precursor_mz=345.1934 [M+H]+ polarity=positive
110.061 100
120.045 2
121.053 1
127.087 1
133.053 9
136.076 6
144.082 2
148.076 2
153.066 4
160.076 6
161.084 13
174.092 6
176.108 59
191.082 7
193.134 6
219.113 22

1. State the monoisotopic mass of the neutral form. 344.1848
2. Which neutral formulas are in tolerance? C18H24N4O3 (+3.7 ppm), C14H29FO8 (+4.3 ppm), C16H26F2N4S (+4.4 ppm); 41 CHNOPSFCl formulas within 10 ppm
3. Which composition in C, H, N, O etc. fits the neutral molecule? C18H24N4O3
4. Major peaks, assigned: 219.113 C12H15N2O2+; 193.134 C11H17N2O+; 191.082 C10H11N2O2+; 176.108 C11H14NO+; 161.084 C8H9N4+; 160.076 C10H10NO+; 136.076 C8H10NO+; 110.061 C6H8NO+
5. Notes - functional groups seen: methoxy, aniline nitrogen, urea, benzene ring, pyrrolidine
6. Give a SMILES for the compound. COc1ccccc1N1CCC(NC(=O)NCc2nc(C)c(C)o2)C1
7. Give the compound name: 1-[(4,5-dimethyl-1,3-oxazol-2-yl)methyl]-3-[1-(2-methoxyphenyl)pyrrolidin-3-yl]urea
8. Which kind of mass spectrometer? Bruker timsTOF Pro 2
9. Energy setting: 40 eV
10. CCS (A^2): 185.8
